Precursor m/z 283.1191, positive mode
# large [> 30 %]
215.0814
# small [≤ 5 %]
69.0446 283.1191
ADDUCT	[M+H]+
CANDIDATE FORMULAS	C7H16ClFN8O (-0.5 ppm), C15H14N4O2 (+0.5 ppm), C10H17F3N4S (-2.8 ppm), C12H15FN4O3 (-3.5 ppm); 12 CHNOPSFCl formulas within 5 ppm
FORMULA	C15H14N4O2
FRAGMENTS	215.0814 C12H11N2O2+; 69.0446 C3H5N2+
NAME	EiM08-40244
SMILES	O=c1[nH]cc(C(=O)NCCn2ccnc2)c2ccccc12
INSTRUMENT	Orbitrap ID-X
COLLISION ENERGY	NCE 20%
